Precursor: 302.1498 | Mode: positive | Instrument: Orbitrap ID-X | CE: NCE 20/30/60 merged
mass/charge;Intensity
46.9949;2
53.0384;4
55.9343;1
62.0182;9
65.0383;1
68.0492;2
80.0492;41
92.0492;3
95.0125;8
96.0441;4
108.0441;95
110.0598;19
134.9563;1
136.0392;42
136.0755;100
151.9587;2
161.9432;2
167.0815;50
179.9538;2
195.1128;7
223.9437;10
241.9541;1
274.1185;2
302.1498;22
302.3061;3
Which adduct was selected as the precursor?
[M+H]+
Formula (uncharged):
C16H19N3O3
Product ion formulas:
167.0815 C8H11N2O2+; 136.0755 C8H10NO+; 108.0441 C6H6NO+
Functional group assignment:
amide; methoxy; pyridine
Which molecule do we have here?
N-[(2-ETHOXYPYRIDIN-3-YL)METHYL]-6-METHOXY-N-METHYLPYRIDINE-3-CARBOXAMIDE
Elucidated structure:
CCOc1ncccc1CN(C)C(=O)c1ccc(OC)nc1
